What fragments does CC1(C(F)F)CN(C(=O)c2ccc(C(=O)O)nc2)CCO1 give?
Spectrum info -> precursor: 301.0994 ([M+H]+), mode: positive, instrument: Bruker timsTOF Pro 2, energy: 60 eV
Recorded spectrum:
strong (>30%): 70.029 [C3H4NO+] 74.004
medium (5-30%): 78.034 [C5H4N+] 80.050 89.039 91.037 [C4H5F2+] 158.061 [C7H9FNO2+] 178.066
weak (<5%): 78.037 118.068 143.059 [C9H7N2+] 143.062
CCS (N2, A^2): 164.0
